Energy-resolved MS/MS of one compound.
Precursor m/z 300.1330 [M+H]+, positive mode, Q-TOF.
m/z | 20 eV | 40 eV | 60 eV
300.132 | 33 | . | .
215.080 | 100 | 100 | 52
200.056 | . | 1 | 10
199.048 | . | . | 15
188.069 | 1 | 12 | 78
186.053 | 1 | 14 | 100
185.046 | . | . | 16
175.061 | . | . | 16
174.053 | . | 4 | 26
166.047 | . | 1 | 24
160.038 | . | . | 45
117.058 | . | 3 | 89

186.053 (C9H7F3N+) becomes the base peak at high energy, while 215.080 (C10H10F3N2+) holds that role at low energy.
Assign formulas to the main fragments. 215.080 C10H10F3N2+; 200.056 C9H7F3N2+; 199.048 C9H6F3N2+; 188.069 C9H9F3N+; 186.053 C9H7F3N+; 185.046 C9H6F3N+; 175.061 C8H8F3N+; 174.053 C8H7F3N+. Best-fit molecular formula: C14H16F3N3O. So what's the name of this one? N-(prop-2-en-1-yl)-2-[3-(trifluoromethyl)-5,6,7,8-tetrahydro-1,6-naphthyridin-6-yl]acetamide. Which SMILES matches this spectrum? C(C(=O)NCC=C)N1CCc2ncc(C(F)(F)F)cc2C1.
